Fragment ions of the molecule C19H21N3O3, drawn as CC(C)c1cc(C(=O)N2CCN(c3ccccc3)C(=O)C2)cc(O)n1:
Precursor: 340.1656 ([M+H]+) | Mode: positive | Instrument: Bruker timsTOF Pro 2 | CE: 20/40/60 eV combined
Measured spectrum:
ABUNDANT, >30% at m/z 164.0715 / 340.1663.
LESS ABUNDANT, 5-30% at m/z 77.0392 / 91.0547 / 120.0816 / 132.0814 / 136.0762 / 283.1449.
